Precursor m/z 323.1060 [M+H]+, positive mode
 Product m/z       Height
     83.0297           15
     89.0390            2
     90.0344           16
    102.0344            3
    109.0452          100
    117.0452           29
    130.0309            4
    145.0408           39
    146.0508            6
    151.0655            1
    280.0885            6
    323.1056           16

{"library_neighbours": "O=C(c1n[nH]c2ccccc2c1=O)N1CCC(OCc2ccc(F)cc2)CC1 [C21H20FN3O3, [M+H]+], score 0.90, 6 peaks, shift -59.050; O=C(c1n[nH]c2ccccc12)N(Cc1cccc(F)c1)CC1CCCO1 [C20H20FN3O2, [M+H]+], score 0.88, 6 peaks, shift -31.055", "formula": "C16H11FN6O", "fragments": "145.0408 C8H5N2O+, 117.0452 C7H5N2+, 109.0452 C7H6F+", "smiles": "Fc1ccc(Cc2noc(-c3cccc(-n4cnnn4)c3)n2)cc1", "name": "1-(3-{3-[(4-fluorophenyl)methyl]-1,2,4-oxadiazol-5-yl}phenyl)-1H-1,2,3,4-tetrazole", "instrument": "Bruker timsTOF Pro 2", "collision_energy": "20/40/60 eV combined", "ccs": "249.1"}
